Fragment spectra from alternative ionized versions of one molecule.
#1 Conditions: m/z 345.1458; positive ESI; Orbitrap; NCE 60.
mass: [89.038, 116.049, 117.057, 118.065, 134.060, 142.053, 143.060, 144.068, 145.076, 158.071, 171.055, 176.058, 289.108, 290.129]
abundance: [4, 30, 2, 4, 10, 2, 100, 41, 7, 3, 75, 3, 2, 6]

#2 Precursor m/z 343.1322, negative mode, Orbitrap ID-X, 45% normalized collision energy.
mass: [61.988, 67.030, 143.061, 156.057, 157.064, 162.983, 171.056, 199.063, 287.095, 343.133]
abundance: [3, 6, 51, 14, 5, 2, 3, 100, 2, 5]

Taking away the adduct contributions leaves 344.1385 from 345.1458 as [M+H]+, 344.1395 from 343.1322 as [M-H]-.
Formula: C19H16N6O
Fragments: from the [M-H]- precursor, 199.063 C10H7N4O-, 157.064 C9H7N3-, 156.057 C9H6N3-, 143.061 C9H7N2-, 67.030 C3H3N2-
Smiles: Cc1nc(-c2cccc(NC(=O)c3ccc(-n4ccnc4)cc3)c2)n[nH]1
